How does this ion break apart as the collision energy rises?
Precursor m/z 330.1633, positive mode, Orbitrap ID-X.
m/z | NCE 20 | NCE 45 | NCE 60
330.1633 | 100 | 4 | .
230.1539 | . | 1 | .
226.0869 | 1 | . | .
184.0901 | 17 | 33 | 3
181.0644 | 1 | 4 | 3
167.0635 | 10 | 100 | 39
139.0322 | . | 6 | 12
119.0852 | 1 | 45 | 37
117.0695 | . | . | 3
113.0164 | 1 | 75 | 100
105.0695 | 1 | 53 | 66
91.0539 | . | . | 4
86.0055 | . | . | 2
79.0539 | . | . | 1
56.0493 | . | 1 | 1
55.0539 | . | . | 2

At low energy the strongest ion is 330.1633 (C18H24N3OS+), but at high energy 113.0164 (C4H5N2S+) outgrows it.
1. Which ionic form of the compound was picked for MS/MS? [M+H]+
2. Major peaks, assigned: 184.0901 C8H14N3S+; 167.0635 C8H11N2S+; 139.0322 C6H7N2S+; 119.0852 C9H11+; 113.0164 C4H5N2S+; 105.0695 C8H9+
3. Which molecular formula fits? C18H23N3OS
4. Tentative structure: c1ccc(C)c(CCC(=O)NC2CCN(c3nccs3)CC2)c1
